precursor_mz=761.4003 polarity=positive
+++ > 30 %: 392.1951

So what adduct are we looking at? [2M+Na]+
What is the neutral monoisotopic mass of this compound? 369.2052
Formula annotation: C21H27N3O3
Interpreted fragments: 392.1951 C21H27N3NaO3+
IHD? 10
Instrument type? Bruker timsTOF Pro 2
CE: 40 eV
Collision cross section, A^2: 281.9
